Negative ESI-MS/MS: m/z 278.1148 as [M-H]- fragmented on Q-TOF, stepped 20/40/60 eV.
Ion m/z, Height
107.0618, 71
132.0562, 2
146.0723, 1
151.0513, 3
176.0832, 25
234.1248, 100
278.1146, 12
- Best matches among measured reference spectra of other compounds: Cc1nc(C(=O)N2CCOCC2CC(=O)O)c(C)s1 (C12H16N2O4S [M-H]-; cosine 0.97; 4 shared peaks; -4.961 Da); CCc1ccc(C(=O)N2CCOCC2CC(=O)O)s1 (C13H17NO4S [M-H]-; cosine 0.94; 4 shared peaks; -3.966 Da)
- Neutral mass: 279.1219
- Anyone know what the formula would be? C13H17N3O4
- SMILES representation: Cc1ncc(C(=O)N2CCOCC2CC(=O)O)c(C)n1
